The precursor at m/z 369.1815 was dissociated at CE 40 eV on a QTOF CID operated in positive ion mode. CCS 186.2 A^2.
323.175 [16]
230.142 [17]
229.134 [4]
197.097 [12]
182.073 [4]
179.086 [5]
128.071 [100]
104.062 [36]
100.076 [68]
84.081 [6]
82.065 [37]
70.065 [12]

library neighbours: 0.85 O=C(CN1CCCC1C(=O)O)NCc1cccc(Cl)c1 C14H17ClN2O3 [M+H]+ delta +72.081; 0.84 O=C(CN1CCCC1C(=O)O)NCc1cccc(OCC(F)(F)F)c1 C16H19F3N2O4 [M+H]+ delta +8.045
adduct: [M+H]+
candidate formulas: C21H24N2O4 (+1.7 ppm), C11H23ClF2N10 (-5.8 ppm), C13H25FN4O7 (+9.5 ppm), C17H26FN4O2P (-9.6 ppm); 70 CHNOPSFCl formulas within 10 ppm
formula: C21H24N2O4
smiles: O=C(CN1CCCC1C(=O)O)NCc1ccc(COc2ccccc2)cc1
name: (2R)-1-[({[4-(phenoxymethyl)phenyl]methyl}carbamoyl)methyl]pyrrolidine-2-carboxylic acid
